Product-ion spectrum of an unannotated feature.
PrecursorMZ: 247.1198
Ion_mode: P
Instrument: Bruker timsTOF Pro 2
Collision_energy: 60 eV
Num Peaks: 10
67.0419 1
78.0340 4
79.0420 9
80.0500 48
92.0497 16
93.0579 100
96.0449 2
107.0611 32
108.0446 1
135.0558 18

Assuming [M+H]+, what neutral mass results? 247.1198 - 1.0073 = 246.1125 Da.
My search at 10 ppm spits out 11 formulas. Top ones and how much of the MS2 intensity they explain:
C9H15FN4O3 -1.2 ppm, 92%
C10H19N2O3P -3.3 ppm, 92%
C12H14N4O2 +3.4 ppm, 100%
C7H15ClN8 +6.9 ppm, 100%
Both C12H14N4O2 and C7H15ClN8 annotate the same product ions, yet the formula is C12H14N4O2 (+3.4 ppm, RDBE 8).
Assigned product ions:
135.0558 C7H7N2O+, loss of C5H8N2O
107.0611 C6H7N2+, loss of C6H8N2O2
93.0579 C6H7N+, loss of C6H8N3O2
92.0497 C6H6N+, loss of C6H9N3O2
80.0500 C5H6N+, loss of C7H9N3O2
Parts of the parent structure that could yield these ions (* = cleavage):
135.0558 *C(=O)NCc1ccncc1
107.0611 *NCc1ccncc1
93.0579 *Cc1ccncc1
92.0497 *Cc1ccncc1
It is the C12H14N4O2 compound drawn as c1(CNC(=O)NCc2cc(C)no2)ccncc1.
